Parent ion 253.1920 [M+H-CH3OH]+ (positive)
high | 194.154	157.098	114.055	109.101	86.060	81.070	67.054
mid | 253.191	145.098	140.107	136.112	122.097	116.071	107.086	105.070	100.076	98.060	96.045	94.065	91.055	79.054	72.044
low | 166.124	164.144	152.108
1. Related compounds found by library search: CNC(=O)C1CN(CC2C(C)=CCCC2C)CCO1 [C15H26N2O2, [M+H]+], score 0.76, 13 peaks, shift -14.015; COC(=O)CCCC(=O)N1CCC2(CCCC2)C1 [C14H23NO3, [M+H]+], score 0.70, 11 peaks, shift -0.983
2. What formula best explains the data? C15H28N2O3
3. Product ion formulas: 194.154 C12H20NO+, 86.060 C4H8NO+, 67.054 C5H7+
4. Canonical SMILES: CNC(=O)C1CN(CC2(OC)CCCCCC2)CCO1
5. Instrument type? Bruker timsTOF Pro 2
6. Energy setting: 40 eV
7. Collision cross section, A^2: 159.8
